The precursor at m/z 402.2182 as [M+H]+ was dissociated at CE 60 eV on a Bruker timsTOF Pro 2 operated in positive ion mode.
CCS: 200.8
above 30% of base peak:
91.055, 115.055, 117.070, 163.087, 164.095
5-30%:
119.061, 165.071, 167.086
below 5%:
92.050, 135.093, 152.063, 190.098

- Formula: C25H27N3O2
- Give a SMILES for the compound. c1cnc(C(=O)NCC(C)(c2ccccc2)c2ccccc2)cc1N1CCOCC1
- Name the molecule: N-(2,2-diphenylpropyl)-4-(morpholin-4-yl)pyridine-2-carboxamide
